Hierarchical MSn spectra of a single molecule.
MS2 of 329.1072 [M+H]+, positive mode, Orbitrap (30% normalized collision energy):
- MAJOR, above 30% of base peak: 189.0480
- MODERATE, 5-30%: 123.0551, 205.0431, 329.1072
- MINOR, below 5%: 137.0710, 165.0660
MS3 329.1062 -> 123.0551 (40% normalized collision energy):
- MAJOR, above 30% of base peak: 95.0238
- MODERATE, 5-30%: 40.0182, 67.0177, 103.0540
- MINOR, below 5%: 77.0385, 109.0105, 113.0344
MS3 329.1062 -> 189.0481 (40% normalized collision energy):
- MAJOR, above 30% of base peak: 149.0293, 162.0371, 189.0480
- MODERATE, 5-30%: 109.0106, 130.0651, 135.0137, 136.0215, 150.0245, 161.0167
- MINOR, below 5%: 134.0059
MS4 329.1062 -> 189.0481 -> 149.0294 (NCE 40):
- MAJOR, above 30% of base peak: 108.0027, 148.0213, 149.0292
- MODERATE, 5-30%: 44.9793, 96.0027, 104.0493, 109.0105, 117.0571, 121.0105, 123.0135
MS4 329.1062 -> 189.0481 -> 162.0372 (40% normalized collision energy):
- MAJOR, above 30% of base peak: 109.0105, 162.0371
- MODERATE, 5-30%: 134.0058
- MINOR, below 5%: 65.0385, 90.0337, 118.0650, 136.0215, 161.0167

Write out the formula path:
C16H17N4O2S+ -(C10H10N2OS)-> C6H7N2O+
C16H17N4O2S+ -(C6H8N2O2)-> C10H9N2S+ -(C2H2N)-> C8H7NS+
C16H17N4O2S+ -(C6H8N2O2)-> C10H9N2S+ -(CHN)-> C9H8NS+
{"formula": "C16H16N4O2S", "smiles": "CCn1nccc1C(=O)OC1CN(c2nc3ccccc3s2)C1"}
